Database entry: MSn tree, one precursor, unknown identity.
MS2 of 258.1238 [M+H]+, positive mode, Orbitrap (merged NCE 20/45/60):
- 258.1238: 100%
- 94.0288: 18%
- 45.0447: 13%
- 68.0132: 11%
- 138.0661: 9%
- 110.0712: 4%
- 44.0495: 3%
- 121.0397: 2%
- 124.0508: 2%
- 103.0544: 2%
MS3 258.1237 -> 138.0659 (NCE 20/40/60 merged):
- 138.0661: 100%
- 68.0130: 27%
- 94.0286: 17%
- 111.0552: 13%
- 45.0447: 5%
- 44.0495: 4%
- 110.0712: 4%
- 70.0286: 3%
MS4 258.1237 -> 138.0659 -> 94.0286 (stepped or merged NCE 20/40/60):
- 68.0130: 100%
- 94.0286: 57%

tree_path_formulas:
C14H16N3O2+ -(C8H8O)-> C6H8N3O+ -(CH4N2)-> C5H4NO+
Formula	C14H15N3O2
Smiles	[nH]1cnc(N2CCOC(c3ccccc3)C2)cc1=O
